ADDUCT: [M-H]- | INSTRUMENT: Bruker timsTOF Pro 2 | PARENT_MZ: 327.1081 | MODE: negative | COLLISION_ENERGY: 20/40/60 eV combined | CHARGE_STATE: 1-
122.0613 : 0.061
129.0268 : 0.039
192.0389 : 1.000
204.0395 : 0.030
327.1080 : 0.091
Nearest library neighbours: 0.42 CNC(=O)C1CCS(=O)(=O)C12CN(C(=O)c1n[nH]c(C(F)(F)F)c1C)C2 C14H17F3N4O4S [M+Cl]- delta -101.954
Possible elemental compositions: C16H19ClF2N2O (-0.1 ppm), C14H15F3N4O2 (+2.0 ppm), C12H20F3N2O3P (-3.0 ppm), C14H27Cl2O2P (+8.5 ppm); 59 CHNOPSFCl formulas within 10 ppm
Which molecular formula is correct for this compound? C14H15F3N4O2
Note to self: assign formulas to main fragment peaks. 192.0389 C6H5F3N3O-; 129.0268 C5H3F2N2-; 122.0613 C7H8NO-
Which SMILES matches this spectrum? Cc1cc(C)c(CNC(=O)Cn2ccc(C(F)(F)F)n2)c(=O)[nH]1
